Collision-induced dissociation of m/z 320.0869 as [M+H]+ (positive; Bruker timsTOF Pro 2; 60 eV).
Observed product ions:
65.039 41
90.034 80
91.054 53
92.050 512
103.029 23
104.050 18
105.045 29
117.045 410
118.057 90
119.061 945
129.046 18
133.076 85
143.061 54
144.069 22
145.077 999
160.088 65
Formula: C15H14FN3O2S
Fragments: 143.061 C9H7N2+; 133.076 C8H9N2+; 119.061 C7H7N2+; 117.045 C7H5N2+
Groups: sulfonamide, benzene ring, pyridine, imidazole, aryl fluoride
Smiles: c1c(CNS(=O)(=O)c2ccc(F)cc2)nc2cccc(C)n12
